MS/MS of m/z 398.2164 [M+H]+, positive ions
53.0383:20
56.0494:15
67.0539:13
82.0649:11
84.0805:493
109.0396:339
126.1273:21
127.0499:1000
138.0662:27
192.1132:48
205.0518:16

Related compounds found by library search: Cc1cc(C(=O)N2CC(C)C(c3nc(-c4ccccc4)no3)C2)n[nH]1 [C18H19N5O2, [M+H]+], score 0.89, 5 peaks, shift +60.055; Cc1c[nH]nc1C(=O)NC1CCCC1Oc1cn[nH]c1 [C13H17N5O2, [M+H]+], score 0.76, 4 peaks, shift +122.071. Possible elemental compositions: C14H32N5O6P (+0.3 ppm), C19H26F3N5O (+0.4 ppm), C16H28ClN9O (-3.6 ppm); 28 CHNOPSFCl formulas within 5 ppm. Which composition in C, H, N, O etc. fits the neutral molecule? C19H26F3N5O. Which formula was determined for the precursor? C19H27F3N5O+. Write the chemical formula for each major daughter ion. 192.1132 C10H14N3O+, 109.0396 C5H5N2O+, 84.0805 C5H10N+. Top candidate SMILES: CCC(CC)n1nc(C)cc1C(=O)N1CCCC(n2ccc(C(F)(F)F)n2)C1. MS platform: Orbitrap ID-X. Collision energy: NCE 60.
